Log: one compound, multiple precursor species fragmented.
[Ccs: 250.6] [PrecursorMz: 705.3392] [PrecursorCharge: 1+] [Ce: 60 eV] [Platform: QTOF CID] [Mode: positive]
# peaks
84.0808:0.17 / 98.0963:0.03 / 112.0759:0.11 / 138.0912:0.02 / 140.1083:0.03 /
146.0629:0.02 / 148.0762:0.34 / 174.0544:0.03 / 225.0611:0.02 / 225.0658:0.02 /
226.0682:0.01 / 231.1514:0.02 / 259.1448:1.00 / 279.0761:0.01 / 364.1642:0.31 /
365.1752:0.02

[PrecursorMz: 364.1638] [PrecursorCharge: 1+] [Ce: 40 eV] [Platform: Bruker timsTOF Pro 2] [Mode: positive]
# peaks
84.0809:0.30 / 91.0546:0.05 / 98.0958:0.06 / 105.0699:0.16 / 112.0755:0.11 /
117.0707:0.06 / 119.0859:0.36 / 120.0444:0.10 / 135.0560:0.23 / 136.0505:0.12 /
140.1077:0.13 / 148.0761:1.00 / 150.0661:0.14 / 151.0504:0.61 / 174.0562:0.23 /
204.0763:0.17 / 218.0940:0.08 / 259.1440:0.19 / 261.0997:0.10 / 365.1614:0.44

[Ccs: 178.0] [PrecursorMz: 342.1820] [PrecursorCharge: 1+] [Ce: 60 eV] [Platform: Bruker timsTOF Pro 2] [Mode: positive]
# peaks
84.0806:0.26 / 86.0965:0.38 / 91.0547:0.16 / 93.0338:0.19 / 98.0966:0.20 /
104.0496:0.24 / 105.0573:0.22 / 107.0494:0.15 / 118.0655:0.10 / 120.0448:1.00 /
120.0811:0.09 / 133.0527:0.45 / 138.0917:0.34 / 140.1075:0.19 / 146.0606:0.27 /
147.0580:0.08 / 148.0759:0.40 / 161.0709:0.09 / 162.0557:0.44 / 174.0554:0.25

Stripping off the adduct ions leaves 341.1750 from 705.3392 as [2M+Na]+; 341.1746 from 364.1638 as [M+Na]+; 341.1747 from 342.1820 as [M+H]+.
{"formula": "C19H23N3O3", "fragments": "from the [M+Na]+ precursor, 174.0562 C10H8NO2+; 151.0504 C7H7N2O2+; 148.0761 C9H10NO+; 135.0560 C7H7N2O+; 84.0809 C5H10N+", "smiles": "Cc1cc(CN2CC(C(=O)N3CCCCC3)Oc3ccccc32)no1"}
